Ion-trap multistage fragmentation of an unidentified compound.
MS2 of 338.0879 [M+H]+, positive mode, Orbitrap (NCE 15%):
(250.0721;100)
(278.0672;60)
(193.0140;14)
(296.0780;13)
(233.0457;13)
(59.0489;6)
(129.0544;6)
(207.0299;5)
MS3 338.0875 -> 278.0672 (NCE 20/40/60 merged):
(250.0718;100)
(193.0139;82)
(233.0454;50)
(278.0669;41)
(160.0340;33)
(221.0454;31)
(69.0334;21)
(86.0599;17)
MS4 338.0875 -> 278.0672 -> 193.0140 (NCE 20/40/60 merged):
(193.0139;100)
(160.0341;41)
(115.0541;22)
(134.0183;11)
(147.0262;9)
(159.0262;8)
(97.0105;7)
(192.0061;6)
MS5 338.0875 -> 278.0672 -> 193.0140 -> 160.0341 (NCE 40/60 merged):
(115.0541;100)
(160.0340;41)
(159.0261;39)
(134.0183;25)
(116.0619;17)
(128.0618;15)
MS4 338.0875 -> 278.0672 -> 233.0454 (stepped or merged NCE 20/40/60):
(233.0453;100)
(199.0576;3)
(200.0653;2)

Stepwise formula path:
C16H20NO3S2+ -(C2H4O2)-> C14H16NOS2+ -(C4H7NO)-> C10H9S2+ -(HS)-> C10H8S+
C16H20NO3S2+ -(C2H4O2)-> C14H16NOS2+ -(CH3NO)-> C13H13S2+
FORMULA	C16H19NO3S2
SMILES	CC(=O)OC(C)(C)C(=O)NCCc1ccc(-c2cccs2)s1
